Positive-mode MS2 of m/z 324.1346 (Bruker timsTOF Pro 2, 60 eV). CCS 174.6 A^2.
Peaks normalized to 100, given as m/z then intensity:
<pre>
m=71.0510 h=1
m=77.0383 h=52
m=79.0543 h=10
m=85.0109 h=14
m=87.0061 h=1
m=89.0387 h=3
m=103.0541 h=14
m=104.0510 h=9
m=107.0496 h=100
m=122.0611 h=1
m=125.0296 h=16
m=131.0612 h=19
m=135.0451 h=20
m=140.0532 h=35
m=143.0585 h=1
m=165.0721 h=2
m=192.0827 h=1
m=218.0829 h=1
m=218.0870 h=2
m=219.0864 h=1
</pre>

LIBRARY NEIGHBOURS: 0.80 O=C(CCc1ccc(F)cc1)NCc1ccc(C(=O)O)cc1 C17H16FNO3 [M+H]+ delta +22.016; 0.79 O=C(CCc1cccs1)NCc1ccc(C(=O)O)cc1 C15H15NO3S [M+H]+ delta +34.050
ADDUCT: [M+H]+
CANDIDATE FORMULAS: C18H17N3O3 (+1.0 ppm), C10H21F4N3O2S (-5.4 ppm), C9H22N7O2PS (-6.2 ppm), C13H23F2N3S2 (-8.7 ppm); 44 CHNOPSFCl formulas within 10 ppm
FORMULA: C18H17N3O3
FRAGMENTS: 135.0451 C8H7O2+; 131.0612 C8H7N2+; 107.0496 C7H7O+; 103.0541 C8H7+; 77.0383 C6H5+
RDBE: 12
GROUPS: carboxylic acid, amide, benzene ring, pyrazole
SMILES: CN(Cc1ccc(C(=O)O)cc1)C(=O)Cn1ncc2ccccc21
